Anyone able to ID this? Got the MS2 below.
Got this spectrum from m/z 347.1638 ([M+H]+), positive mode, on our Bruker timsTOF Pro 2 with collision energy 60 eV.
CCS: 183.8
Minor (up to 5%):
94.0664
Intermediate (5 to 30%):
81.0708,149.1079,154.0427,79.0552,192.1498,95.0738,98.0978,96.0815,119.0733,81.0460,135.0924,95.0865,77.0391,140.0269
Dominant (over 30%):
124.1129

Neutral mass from [M+H]+: 347.1638 - 1.0073 = 346.1565 Da.
Q: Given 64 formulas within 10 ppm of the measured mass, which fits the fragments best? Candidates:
C13H20F2N6O3 +0.1 ppm, 100%
C18H23ClN4O +1.4 ppm, 100%
C17H23N4O2P +1.9 ppm, 100%
Fragment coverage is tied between C18H23ClN4O and C13H20F2N6O3; the assignment is C18H23ClN4O (+1.4 ppm, RDBE 9).
Candidate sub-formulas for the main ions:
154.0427 C8H9ClN+, loss of C10H15N3O
149.1079 C9H13N2+, loss of C9H11ClN2O
124.1129 C8H14N+, loss of C10H10ClN3O
81.0708 C6H9+, loss of C12H15ClN4O
79.0552 C6H7+, loss of C12H17ClN4O
Answer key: N-(2-chlorophenyl)-2-{4-[(1H-pyrazol-1-yl)methyl]piperidin-1-yl}propanamide (C18H23ClN4O); SMILES CC(C(=O)Nc1ccccc1Cl)N1CCC(Cn2cccn2)CC1
